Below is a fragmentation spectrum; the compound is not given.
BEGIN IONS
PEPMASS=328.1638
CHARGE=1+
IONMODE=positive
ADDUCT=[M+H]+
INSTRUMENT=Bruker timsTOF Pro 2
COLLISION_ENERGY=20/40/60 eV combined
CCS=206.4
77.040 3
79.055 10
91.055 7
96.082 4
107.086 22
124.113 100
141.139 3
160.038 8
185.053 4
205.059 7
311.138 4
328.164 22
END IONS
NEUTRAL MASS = 327.1558
PRECURSOR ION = C16H21F3N3O+
FRAGMENTS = 205.059 C8H8F3N2O+, 160.038 C7H5F3N+, 124.113 C8H14N+
FORMULA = C16H20F3N3O
RDBE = 7
GROUPS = amide; primary amine; pyridine; trifluoromethyl
SMILES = NC1CC12CCC(NC(=O)Cc1cnccc1C(F)(F)F)CC2
